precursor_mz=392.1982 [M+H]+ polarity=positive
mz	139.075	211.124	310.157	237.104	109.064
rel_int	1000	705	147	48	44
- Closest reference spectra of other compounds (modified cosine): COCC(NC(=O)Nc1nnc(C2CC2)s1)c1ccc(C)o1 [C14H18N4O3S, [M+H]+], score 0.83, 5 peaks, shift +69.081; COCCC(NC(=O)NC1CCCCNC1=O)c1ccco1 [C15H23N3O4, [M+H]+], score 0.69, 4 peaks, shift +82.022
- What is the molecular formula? C20H26FN3O4
- Precursor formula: C20H27FN3O4+
- Main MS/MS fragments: 310.157 C15H21FN3O3+, 237.104 C12H14FN2O2+, 211.124 C11H16FN2O+, 139.075 C8H11O2+, 109.064 C7H9O+
- Structure, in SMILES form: COCC(NC(=O)N1CCN(c2ccc(F)c(OC)c2)CC1)c1ccc(C)o1
- MS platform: Orbitrap ID-X
- CE: NCE 15
